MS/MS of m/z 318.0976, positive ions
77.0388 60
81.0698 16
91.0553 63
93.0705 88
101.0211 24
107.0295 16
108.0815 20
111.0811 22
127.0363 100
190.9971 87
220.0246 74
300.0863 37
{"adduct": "[M+H]+", "neutral_mass": "317.0897", "candidate_formulas": "C14H17F2NO3S (+1.9 ppm), C11H17Cl2N7 (-6.1 ppm), C12H16F5NOS (+9.6 ppm); 56 CHNOPSFCl formulas within 10 ppm", "formula": "C14H17F2NO3S", "fragments": "300.0863 C14H16F2NO2S+, 220.0246 C8H8F2NO2S+, 190.9971 C7H5F2O2S+, 127.0363 C7H5F2+, 111.0811 C7H11O+, 107.0295 C7H4F+, 81.0698 C6H9+, 77.0388 C6H5+", "smiles": "Fc1cc(S(=O)(=O)NCC2CC3CCC2O3)c(F)cc1C", "instrument": "Bruker timsTOF Pro 2", "collision_energy": "20/40/60 eV combined", "ccs": "164.2"}
